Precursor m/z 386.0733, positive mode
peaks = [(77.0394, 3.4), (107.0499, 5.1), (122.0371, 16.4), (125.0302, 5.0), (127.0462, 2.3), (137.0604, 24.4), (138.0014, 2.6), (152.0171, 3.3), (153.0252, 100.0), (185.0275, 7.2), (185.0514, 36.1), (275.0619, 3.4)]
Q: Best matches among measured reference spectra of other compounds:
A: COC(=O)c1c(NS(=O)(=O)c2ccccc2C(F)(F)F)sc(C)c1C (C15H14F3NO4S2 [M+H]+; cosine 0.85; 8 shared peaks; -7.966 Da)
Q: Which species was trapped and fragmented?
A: [M+H]+
Q: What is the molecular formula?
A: C16H19NO6S2
Q: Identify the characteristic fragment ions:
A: 77.0394 = phenyl
Q: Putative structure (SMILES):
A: COC(=O)c1c(NS(=O)(=O)c2cc(OC)cc(OC)c2)sc(C)c1C
Q: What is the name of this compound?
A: methyl 2-(3,5-dimethoxybenzenesulfonamido)-4,5-dimethylthiophene-3-carboxylate
Q: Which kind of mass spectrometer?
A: Bruker timsTOF Pro 2
Q: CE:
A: 40 eV
Q: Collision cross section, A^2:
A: 187.8
